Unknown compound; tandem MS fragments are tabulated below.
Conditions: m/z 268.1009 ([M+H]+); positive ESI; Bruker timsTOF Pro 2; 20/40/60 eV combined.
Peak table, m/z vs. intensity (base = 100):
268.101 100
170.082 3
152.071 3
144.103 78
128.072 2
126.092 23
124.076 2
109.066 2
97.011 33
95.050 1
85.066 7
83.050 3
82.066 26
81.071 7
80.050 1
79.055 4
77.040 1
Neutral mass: 267.0929. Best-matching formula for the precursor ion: C13H18NO3S+. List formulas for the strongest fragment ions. 144.103 C7H14NO2+; 126.092 C7H12NO+; 97.011 C5H5S+; 82.066 C5H8N+; 81.071 C6H9+. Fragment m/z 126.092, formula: C7H12NO+. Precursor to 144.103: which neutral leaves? C6H4OS. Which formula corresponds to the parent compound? C13H17NO3S. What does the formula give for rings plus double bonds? 6. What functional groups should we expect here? carboxylic acid, amide, piperidine, thiophene. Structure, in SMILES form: O=C(O)CC1CCN(C(=O)Cc2ccsc2)CC1.
